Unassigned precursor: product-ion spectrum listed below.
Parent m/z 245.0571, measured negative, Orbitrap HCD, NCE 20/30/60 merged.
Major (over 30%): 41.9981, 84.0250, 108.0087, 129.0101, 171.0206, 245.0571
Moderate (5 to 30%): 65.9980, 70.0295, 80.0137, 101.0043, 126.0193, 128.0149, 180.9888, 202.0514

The [M-H]- assignment implies a neutral mass of 245.0571 + 1.0073 = 246.0644 Da.
For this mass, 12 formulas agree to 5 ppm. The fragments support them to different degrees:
C12H10N2O4 +1.3 ppm, 46%
C5H16ClN4O3P -1.9 ppm, 52%
C7H13F3N2O2S -2.5 ppm, 54%
C9H11FN2O5 -3.3 ppm, 98%
The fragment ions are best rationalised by C9H11FN2O5 (delta -3.3 ppm, RDBE 5).
Interpretation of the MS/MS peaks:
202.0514 C8H9FNO4-, loss of CHNO
171.0206 C6H4FN2O3-, loss of C3H6O2
129.0101 C4H2FN2O2-, loss of C5H8O3
128.0149 C5H3FNO2-, loss of C4H7NO3
108.0087 C5H2NO2-, loss of C4H8FNO3
41.9981 CNO-, loss of C8H10FNO4; cyanate
Annotated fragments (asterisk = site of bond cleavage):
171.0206 *C(O)C(*)n1cc(F)c(=O)[nH]c1=O
129.0101 *n1cc(F)c(=O)[nH]c1=O
Final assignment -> doxifluridine, C9H11FN2O5, C1(n2cc(F)c(=O)[nH]c2=O)OC(C)C(O)C1O
Exact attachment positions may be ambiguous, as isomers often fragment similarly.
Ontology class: Nucleosides, nucleotides, and analogues > 5-deoxyribonucleosides
